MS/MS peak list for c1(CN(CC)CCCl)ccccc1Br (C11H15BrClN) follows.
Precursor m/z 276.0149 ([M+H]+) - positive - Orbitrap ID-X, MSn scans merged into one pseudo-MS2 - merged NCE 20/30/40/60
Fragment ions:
51.023 2 C4H3+
62.015 2
63.023 14
64.031 4
89.038 51 C7H5+
90.046 52 C7H6+
106.042 3 C4H9ClN+
168.965 100 C7H6Br+
276.015 11 C11H16BrClN+
